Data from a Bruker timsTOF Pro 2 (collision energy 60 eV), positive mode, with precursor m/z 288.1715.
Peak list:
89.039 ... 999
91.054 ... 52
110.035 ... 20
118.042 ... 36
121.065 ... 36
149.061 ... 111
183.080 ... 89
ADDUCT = [M+H]+
NEUTRAL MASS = 287.1634
DIAGNOSTIC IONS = 91.054 = benzyl/tropylium
FORMULA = C16H21N3O2
SMILES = COCc1ccc(C(=O)Nc2ccnn2CC(C)C)cc1
